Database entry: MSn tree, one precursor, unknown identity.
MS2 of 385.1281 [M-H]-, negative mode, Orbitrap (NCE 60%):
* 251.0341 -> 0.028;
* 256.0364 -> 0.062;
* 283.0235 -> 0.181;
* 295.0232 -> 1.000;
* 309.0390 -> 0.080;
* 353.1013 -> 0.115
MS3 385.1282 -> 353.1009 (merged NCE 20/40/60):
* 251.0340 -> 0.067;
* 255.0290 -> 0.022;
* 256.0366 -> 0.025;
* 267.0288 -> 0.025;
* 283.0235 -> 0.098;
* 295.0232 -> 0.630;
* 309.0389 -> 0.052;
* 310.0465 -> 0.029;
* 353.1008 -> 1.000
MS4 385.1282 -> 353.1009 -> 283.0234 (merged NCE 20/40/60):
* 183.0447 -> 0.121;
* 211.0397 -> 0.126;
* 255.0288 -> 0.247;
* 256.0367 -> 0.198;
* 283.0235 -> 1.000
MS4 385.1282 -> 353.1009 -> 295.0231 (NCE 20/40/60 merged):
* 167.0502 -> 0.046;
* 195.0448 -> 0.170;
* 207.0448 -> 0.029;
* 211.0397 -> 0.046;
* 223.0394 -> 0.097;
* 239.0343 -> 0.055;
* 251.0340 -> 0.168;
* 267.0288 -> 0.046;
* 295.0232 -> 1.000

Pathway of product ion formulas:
C21H21O7- -(CH4O)-> C20H17O6- -(C5H10)-> C15H7O6-
C21H21O7- -(CH4O)-> C20H17O6- -(C4H10)-> C16H7O6-
- So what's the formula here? C21H22O7
- Compound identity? 1,3,6,8-Tetrahydroxy-2-[(1S)-1-methoxyhexyl]anthracene-9,10-dione
- Inferred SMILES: CCCCCC(OC)c1c(O)cc2c(c1O)C(=O)c1c(O)cc(O)cc1C2=O
- Occurs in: Aspergillus versicolor
